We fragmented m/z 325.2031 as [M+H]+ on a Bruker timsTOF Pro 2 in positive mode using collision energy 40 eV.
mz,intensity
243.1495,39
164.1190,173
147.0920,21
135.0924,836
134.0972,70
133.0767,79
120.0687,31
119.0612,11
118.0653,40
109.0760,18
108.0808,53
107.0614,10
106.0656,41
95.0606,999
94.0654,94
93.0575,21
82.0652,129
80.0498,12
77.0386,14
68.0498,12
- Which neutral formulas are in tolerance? C16H33FOS2 (+0.4 ppm), C19H24N4O (+2.5 ppm), C16H28N4OS (-7.9 ppm), C16H34ClO2P (-8.2 ppm); 24 CHNOPSFCl formulas within 10 ppm
- Which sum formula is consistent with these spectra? C19H24N4O
- Assign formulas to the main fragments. 164.1190 C9H14N3+; 135.0924 C8H11N2+; 95.0606 C5H7N2+
- Molecular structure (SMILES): Cn1cc(C2CCCN2CC(=O)N2CCCc3ccccc32)cn1
